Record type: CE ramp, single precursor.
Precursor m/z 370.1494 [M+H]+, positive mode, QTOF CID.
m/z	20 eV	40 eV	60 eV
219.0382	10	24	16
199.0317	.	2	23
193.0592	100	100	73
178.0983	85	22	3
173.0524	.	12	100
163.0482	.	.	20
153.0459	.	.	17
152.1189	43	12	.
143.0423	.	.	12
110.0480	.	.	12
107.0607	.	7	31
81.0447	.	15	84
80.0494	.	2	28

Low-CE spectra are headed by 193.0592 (C7H8F3N2O+); high-CE spectra are headed by 173.0524 (C7H7F2N2O+).
1. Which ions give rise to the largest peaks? 219.0382 C8H6F3N2O2+, 199.0317 C8H5F2N2O2+, 193.0592 C7H8F3N2O+, 173.0524 C7H7F2N2O+, 163.0482 C6H6F3N2+, 153.0459 C7H6FN2O+, 107.0607 C6H7N2+, 81.0447 C4H5N2+
2. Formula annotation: C16H18F3N5O2
3. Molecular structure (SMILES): O=C(Nc1cccn(CC(F)(F)F)c1=O)N1CCCCC1c1cn[nH]c1
4. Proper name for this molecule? N-[2-oxo-1-(2,2,2-trifluoroethyl)-1,2-dihydropyridin-3-yl]-2-(1H-pyrazol-4-yl)piperidine-1-carboxamide
